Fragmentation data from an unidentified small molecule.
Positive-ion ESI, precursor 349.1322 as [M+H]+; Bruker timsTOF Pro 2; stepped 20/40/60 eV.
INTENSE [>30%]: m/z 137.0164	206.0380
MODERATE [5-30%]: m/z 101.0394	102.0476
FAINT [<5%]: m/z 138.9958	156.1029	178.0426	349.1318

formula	C18H21ClN2O3
rdbe	9
groups	carboxylic acid, tertiary amine, benzene ring, aryl chloride
smiles	Cc1nc(CN(C2CCC2)C(C)C(=O)O)oc1-c1ccc(Cl)cc1
